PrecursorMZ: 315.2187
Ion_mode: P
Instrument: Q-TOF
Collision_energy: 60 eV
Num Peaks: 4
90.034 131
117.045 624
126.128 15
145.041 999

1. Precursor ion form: [M+H]+
2. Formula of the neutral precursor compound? C18H26N4O
3. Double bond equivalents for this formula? 8
4. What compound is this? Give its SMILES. CC1CC(C)CN(CCCNC(=O)c2cccc3[nH]ncc23)C1
5. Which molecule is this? N-[3-(3,5-dimethylpiperidin-1-yl)propyl]-1H-indazole-4-carboxamide
